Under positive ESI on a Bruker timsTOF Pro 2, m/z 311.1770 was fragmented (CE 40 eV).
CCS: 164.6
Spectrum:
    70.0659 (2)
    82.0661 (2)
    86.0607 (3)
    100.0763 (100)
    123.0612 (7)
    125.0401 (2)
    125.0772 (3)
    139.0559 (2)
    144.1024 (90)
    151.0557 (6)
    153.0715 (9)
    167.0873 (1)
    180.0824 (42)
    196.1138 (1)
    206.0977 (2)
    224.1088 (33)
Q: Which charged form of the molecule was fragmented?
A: [M+H]+
Q: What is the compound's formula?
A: C16H23FN2O3
Q: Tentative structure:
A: OC(CN1CCOCC1)CN1CCOc2cccc(F)c2C1
